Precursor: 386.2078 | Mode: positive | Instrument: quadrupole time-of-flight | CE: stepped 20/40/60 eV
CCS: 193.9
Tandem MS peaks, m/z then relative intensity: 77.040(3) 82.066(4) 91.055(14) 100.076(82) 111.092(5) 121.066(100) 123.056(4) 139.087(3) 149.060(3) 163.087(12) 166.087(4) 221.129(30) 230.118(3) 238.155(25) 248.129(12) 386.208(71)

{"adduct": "[M+H]+", "formula": "C21H27N3O4", "smiles": "COc1cccc(CC(=O)NC2(c3nc(C4CCCC4)no3)CCOCC2)c1"}
